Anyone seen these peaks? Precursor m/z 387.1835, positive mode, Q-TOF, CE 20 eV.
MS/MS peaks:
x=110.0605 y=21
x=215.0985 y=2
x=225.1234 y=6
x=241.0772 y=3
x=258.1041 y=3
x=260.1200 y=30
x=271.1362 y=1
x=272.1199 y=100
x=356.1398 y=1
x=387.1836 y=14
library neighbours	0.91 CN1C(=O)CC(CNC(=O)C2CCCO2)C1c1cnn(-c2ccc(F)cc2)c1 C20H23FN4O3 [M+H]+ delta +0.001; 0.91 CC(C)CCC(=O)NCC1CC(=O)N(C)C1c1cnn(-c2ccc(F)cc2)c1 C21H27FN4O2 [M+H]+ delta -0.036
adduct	[M+H]+
neutral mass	386.1754
candidate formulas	C20H23FN4O3 (+2.1 ppm), C8H23F5N10S (+3.7 ppm), C17H33ClFO4P (-6.9 ppm); 90 CHNOPSFCl formulas within 10 ppm
formula	C20H23FN4O3
smiles	CN1C(=O)CC(CNC(=O)C2CCOC2)C1c1cnn(-c2ccc(F)cc2)c1
